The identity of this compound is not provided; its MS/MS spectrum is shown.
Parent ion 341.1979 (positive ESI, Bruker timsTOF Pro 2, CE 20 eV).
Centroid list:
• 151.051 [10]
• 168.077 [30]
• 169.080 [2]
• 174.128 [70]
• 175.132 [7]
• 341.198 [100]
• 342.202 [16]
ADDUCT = [M+H]+
NEUTRAL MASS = 340.1899
PRECURSOR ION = C19H25N4O2+
FRAGMENTS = 174.128 C12H16N+, 168.077 C7H10N3O2+, 151.051 C7H7N2O2+
FORMULA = C19H24N4O2
RDBE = 10
GROUPS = amide; pyridine
SMILES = Cc1nc(C(=O)NC(c2cccnc2)C2CCCCC2)c(=O)[nH]c1C
